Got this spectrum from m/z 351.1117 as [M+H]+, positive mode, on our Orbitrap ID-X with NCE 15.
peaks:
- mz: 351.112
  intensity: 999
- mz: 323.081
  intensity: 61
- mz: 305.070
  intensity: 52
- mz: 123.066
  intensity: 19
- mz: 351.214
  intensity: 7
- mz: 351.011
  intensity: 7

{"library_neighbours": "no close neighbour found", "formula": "C15H18N4O4S", "precursor_ion": "C15H19N4O4S+", "smiles": "CCOC(=O)c1cc(S(=O)(=O)N2CCn3cnnc3C2)ccc1C"}
